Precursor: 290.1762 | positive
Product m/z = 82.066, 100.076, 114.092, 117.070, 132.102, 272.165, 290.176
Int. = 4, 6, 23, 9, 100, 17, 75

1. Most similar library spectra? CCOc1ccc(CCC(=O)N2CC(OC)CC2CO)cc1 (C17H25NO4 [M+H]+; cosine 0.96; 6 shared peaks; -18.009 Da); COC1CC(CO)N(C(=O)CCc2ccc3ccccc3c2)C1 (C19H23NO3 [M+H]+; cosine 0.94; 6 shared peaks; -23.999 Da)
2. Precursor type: [M+H]+
3. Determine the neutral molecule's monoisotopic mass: 289.1678
4. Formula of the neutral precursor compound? C17H23NO3
5. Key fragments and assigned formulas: 272.165 C17H22NO2+; 132.102 C6H14NO2+; 117.070 C9H9+; 114.092 C6H12NO+; 100.076 C5H10NO+; 82.066 C5H8N+
6. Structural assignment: COC1CC(CO)N(C(=O)CCC=Cc2ccccc2)C1
7. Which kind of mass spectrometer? Bruker timsTOF Pro 2
8. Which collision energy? 20 eV
